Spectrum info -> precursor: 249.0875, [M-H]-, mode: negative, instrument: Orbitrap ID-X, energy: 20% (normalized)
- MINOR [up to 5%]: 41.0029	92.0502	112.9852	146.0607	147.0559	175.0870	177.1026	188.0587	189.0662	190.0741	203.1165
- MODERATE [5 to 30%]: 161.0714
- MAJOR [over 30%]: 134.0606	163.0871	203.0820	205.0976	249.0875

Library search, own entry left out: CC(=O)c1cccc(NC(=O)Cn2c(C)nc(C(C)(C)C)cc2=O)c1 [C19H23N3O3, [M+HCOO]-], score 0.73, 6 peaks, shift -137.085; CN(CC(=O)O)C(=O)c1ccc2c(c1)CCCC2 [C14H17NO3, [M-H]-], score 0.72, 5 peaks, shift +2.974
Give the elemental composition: C12H14N2O4
Precursor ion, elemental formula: C12H13N2O4-
Annotate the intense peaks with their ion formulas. 205.0976 C11H13N2O2-; 203.0820 C11H11N2O2-; 175.0870 C10H11N2O-; 163.0871 C9H11N2O-; 161.0714 C9H9N2O-; 147.0559 C8H7N2O-; 134.0606 C8H8NO-
NEUTRAL_LOSSES: CO2 (carbon dioxide) to 205.0976; CH2O2 (formic acid (or H2O + CO)) to 203.0820
Molecular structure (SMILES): c1cc(NC(C)=O)ccc1C(=O)N(C)CC(=O)O
